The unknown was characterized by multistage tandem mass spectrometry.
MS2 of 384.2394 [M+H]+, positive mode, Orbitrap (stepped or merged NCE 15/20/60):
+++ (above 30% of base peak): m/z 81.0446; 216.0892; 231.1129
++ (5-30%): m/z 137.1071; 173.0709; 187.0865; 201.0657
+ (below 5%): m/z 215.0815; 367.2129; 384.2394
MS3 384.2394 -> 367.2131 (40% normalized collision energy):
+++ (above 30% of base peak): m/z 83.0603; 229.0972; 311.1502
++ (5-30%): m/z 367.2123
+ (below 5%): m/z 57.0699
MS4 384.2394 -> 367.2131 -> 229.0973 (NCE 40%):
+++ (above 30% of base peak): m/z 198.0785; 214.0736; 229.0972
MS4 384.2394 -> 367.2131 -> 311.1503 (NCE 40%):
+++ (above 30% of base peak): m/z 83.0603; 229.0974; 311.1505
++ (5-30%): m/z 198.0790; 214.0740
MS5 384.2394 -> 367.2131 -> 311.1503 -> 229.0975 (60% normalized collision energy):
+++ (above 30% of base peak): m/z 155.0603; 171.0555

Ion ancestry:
C21H30N5O2+ -(H3N)-> C21H27N4O2+ -(C8H14N2)-> C13H13N2O2+
C21H30N5O2+ -(H3N)-> C21H27N4O2+ -(C4H8)-> C17H19N4O2+ -(C4H6N2)-> C13H13N2O2+
Question: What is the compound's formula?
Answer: C21H29N5O2
Question: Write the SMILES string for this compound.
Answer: COc1cc(OC)cc(C(NCc2cnn(C(C)(C)C)c2)c2nccn2C)c1
